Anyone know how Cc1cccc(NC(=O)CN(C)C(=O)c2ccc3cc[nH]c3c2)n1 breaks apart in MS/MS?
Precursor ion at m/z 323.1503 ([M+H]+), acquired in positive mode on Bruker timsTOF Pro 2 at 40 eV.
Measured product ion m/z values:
big peaks [>30%]: 144.0452 | mid-size peaks [5-30%]: 116.0501 215.0824
Collision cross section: 180.9
